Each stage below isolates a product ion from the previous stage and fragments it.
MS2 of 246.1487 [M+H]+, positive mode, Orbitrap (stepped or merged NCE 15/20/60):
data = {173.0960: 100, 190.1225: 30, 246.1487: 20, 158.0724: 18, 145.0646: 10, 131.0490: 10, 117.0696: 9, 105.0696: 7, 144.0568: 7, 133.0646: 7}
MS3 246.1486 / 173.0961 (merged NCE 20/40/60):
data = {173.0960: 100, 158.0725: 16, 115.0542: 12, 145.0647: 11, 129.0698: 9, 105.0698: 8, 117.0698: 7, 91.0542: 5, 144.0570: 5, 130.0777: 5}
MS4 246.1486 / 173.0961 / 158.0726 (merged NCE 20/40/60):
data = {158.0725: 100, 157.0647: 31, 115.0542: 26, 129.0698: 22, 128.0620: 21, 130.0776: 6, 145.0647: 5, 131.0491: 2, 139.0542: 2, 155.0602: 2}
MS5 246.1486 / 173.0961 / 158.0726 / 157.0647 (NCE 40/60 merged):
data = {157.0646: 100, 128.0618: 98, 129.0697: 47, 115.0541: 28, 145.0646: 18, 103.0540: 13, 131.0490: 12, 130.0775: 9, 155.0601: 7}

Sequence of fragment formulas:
C15H20NO2+, minus C3H7NO gives C12H13O+, minus CH3 gives C11H10O+, minus H gives C11H9O+
{"formula": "C15H19NO2", "class": "Organoheterocyclic compounds / Coumarans", "smiles": "CCC(=O)NCC1CC1c1cccc2c1CCO2", "name": "Tasimelteon"}
